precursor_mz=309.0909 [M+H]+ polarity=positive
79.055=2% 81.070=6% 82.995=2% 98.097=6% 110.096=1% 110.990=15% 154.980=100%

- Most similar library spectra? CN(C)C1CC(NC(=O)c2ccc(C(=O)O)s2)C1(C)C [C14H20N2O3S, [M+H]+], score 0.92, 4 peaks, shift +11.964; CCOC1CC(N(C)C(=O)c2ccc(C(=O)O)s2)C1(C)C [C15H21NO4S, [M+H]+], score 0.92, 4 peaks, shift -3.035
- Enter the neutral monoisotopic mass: 308.0831
- Which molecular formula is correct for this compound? C14H16N2O4S
- Anyone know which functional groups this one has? carboxylic acid; amide; lactam; piperazine; thiophene
- Report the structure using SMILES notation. O=C1CN(C(=O)c2ccc(C(=O)O)s2)C2CCCCC2N1
- MS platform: Bruker timsTOF Pro 2
- Collision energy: 40 eV
- Collision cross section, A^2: 194.2
